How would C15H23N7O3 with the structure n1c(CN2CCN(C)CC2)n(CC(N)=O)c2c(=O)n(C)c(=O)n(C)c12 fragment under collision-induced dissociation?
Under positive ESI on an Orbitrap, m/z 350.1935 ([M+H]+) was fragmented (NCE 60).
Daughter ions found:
70.0649 (38), 98.0837 (3), 113.1071 (24), 177.0771 (5), 193.0719 (100), 205.0720 (11), 233.0672 (4)
